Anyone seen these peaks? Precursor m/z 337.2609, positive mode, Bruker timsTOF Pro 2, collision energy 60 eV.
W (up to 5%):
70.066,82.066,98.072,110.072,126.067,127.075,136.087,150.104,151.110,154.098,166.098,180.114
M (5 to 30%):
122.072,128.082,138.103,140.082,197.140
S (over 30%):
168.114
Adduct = [M+H]+
Neutral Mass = 336.2525
Precursor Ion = C18H33N4O2+
Formula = C18H32N4O2
Rdbe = 5
Name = 3-ethyl-1-{3-[5-(hydroxymethyl)-4-methyl-4H-1,2,4-triazol-3-yl]piperidin-1-yl}heptan-1-one
Smiles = CCCCC(CC)CC(=O)N1CCCC(c2nnc(CO)n2C)C1
